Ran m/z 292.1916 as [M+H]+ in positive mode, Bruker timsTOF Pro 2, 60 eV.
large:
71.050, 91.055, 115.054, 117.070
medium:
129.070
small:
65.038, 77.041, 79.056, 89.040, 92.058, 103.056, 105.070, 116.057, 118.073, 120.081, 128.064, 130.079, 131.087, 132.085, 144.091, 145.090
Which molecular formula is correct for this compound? C17H25NO3. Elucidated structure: CC(O)C(C)(CNC(=O)C1CCCO1)Cc1ccccc1.
